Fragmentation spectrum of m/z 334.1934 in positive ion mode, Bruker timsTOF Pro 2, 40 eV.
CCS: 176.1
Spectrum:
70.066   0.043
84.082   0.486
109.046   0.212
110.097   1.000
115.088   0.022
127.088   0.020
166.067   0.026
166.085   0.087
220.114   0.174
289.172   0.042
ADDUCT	[M+H]+
FORMULA	C18H24FN3O2
SMILES	NC(=O)C1CCCN1C1CCN(C(=O)Cc2ccccc2F)CC1
NAME	1-{1-[2-(2-fluorophenyl)acetyl]piperidin-4-yl}pyrrolidine-2-carboxamide
